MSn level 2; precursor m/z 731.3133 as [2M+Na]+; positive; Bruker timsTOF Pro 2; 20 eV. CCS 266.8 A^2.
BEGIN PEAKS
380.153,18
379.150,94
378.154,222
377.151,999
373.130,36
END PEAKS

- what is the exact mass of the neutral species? 354.1613
- Chemical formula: C17H26N2O4S
